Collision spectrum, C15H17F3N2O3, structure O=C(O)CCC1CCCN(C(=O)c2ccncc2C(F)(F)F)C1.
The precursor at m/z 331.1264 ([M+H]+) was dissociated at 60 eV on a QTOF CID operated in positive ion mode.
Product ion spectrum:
148.037 100 C6H5F3N+
146.022 21 C6H3F3N+
128.031 15
96.081 6 C6H10N+
174.016 6 C7H3F3NO+
101.020 4
119.011 3
